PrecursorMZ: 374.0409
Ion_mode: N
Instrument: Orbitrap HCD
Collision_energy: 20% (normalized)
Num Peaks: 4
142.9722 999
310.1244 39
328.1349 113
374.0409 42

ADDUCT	[M-H]-
FORMULA	C19H15ClFNO2S
FRAGMENTS	142.9722 C6H4ClS-
SMILES	O=C(O)CC1CCn2c1c(Sc1ccc(Cl)cc1)c1ccc(F)cc12
